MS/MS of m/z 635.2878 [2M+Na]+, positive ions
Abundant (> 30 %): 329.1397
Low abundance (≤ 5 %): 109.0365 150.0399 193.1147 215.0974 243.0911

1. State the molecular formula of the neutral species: C15H19FN4O2
2. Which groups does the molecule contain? amide, imide, aniline nitrogen, urea, benzene ring, aryl fluoride
3. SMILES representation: CN1CCCN(CC(=O)N2CCNC2=O)c2cc(F)ccc21
4. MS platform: Bruker timsTOF Pro 2
5. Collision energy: 60 eV
6. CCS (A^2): 233.2
